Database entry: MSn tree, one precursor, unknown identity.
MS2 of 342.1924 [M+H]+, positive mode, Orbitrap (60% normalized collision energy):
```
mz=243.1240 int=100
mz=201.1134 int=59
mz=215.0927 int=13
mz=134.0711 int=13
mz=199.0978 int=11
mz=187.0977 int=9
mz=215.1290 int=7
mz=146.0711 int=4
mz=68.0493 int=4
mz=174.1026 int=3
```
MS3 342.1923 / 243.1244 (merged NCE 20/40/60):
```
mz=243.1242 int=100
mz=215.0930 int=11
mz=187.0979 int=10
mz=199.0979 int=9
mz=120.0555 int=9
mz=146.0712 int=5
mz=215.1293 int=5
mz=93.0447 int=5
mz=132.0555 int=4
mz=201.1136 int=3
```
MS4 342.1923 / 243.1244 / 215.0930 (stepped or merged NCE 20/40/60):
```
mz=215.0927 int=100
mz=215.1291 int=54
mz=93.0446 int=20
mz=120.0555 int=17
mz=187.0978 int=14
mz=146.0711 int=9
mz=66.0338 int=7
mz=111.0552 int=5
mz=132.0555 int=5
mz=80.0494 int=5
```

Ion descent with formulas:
C18H24N5O2+, minus C5H9NO gives C13H15N4O+, minus C2H4 gives C11H11N4O+
formula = C18H23N5O2
smiles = O=C(C1CN(c2nccn3nc(C4CC4)cc23)CCO1)N1CCCC1
